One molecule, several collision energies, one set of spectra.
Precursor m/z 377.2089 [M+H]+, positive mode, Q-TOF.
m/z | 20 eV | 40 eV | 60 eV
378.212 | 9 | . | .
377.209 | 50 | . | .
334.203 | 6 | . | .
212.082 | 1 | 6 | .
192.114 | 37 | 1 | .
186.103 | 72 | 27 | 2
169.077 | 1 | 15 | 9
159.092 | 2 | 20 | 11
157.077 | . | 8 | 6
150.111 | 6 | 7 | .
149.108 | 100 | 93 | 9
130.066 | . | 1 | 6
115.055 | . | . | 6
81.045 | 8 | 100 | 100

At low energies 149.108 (C9H13N2+) dominates the spectrum; 81.045 (C4H5N2+) does so at high energies.
What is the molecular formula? C21H24N6O
Translate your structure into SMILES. O=C(NCc1ccn(C2CCCC2)n1)N1Cc2cnn(-c3ccccc3)c2C1
Molecule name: N-[(1-cyclopentyl-1H-pyrazol-3-yl)methyl]-1-phenyl-1H,4H,5H,6H-pyrrolo[3,4-c]pyrazole-5-carboxamide
